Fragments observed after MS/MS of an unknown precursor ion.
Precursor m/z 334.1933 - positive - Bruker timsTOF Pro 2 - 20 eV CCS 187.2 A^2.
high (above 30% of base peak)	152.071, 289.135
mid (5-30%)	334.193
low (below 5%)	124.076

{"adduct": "[M+H]+", "precursor_ion": "C18H25FN3O2+", "formula": "C18H24FN3O2", "rdbe": "8", "smiles": "CCCc1nc(C)c(C(=O)NCC(c2cccc(F)c2)N(C)C)o1"}
